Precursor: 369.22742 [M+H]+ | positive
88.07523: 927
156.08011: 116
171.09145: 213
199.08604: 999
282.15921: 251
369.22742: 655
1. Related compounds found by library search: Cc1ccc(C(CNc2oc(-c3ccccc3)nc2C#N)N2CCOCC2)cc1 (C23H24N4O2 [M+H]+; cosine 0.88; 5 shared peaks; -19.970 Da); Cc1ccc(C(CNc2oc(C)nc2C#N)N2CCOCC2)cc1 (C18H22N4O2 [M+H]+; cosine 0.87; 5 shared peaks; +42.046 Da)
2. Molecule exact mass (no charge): 368.2212
3. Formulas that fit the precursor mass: C21H36OS2 (-1.7 ppm), C11H26F2N10O2 (-1.9 ppm), C21H28N4O2 (-2.9 ppm), C14H33N4O5P (+3.5 ppm); 23 CHNOPSFCl formulas within 5 ppm
4. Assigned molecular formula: C21H28N4O2
5. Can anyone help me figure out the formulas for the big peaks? 282.15921 C17H20N3O+, 171.09145 C11H11N2+, 88.07523 C4H10NO+
6. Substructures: tertiary amine; nitrile; benzene ring; morpholine
7. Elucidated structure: Cc1ccc(C(CNc2oc(C(C)(C)C)nc2C#N)N2CCOCC2)cc1
8. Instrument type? Orbitrap ID-X
9. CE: NCE 20%
